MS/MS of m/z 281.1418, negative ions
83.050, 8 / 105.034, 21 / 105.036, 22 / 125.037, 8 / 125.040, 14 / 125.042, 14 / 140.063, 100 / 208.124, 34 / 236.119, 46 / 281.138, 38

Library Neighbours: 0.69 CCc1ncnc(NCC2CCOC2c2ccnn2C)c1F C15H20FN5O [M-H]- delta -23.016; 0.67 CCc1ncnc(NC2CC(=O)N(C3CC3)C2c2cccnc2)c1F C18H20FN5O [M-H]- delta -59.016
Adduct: [M-H]-
Neutral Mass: 282.1492
Formula: C13H19FN4O2
Fragments: 236.119 C12H15FN3O-; 208.124 C11H15FN3-; 140.063 C6H7FN3-; 83.050 C5H7O-
Groups: amide; alcohol; piperidine; pyrimidine; aryl fluoride
Smiles: CCc1ncnc(N2CCC(C(O)C(N)=O)CC2)c1F
Instrument: Bruker timsTOF Pro 2
Collision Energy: 20/40/60 eV combined
Ccs: 170.6
